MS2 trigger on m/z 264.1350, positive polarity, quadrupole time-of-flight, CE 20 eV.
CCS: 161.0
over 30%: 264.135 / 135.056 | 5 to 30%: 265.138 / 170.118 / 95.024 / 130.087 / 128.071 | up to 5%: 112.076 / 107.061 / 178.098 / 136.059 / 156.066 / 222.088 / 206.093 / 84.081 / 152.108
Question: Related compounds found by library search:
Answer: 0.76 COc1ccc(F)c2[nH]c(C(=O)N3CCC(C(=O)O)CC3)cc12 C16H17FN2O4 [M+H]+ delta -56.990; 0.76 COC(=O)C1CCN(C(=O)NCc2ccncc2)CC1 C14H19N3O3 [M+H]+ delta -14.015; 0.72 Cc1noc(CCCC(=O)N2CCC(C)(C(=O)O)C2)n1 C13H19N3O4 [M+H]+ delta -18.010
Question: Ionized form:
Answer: [M+H]+
Question: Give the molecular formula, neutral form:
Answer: C13H17N3O3
Question: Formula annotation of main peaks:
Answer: 135.056 C7H7N2O+, 130.087 C6H12NO2+, 95.024 C4H3N2O+
Question: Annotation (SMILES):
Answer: c1cc(C(=O)N2CCC(C(=O)O)CC2)n(C2CC2)n1
